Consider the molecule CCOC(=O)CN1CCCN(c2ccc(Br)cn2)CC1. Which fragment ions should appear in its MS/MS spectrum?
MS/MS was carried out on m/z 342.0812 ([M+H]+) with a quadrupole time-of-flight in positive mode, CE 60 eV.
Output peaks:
dominant (over 30%): 184.9715 [C6H6BrN2+] / 155.9448 [C5H3BrN+] | intermediate (5 to 30%): 225.0012 [C9H10BrN2+] / 213.0029 [C8H10BrN2+] / 198.9869 [C7H8BrN2+] / 196.9716 [C7H6BrN2+] / 171.9684 / 157.9600 [C5H5BrN+] | minor (up to 5%): 210.9865 [C8H8BrN2+] / 182.9558 [C6H4BrN2+] / 173.9557 / 119.0613 [C7H7N2+] / 116.0708 [C5H10NO2+] / 106.0532 [C6H6N2+] / 105.0451 [C6H5N2+] / 88.0765 [C4H10NO+] / 79.0426 [C5H5N+] / 78.0348 [C5H4N+] / 76.0189 [C5H2N+]
